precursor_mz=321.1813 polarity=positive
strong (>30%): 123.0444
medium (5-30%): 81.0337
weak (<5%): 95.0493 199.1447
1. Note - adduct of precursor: [M+H]+
2. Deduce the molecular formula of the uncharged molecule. C17H24N2O4
3. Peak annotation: 123.0444 C7H7O2+, 81.0337 C5H5O+
4. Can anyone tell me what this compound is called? (2R,3S)-2-[1-(2,5-dimethylfuran-3-carbonyl)piperidin-4-yl]oxolane-3-carboxamide
5. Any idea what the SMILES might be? Cc1cc(C(=O)N2CCC(C3OCCC3C(N)=O)CC2)c(C)o1
6. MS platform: Bruker timsTOF Pro 2
7. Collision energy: 40 eV
8. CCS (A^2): 173.7
